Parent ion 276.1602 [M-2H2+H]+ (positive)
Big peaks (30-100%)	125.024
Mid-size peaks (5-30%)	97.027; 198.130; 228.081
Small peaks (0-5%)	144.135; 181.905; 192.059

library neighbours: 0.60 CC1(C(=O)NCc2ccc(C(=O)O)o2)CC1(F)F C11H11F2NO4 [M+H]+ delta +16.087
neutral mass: 279.1834
formula: C16H25NO3
fragments: 125.024 C6H5O3+, 97.027 C5H5O2+
rdbe: 5
groups: carboxylic acid, tertiary amine, furan
smiles: C1CCCC(CC(C)C)N(Cc2ccc(C(=O)O)o2)C1
name: 5-{[2-(2-methylpropyl)azepan-1-yl]methyl}furan-2-carboxylic acid
instrument: Bruker timsTOF Pro 2
collision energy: 20 eV
ccs: 139.9
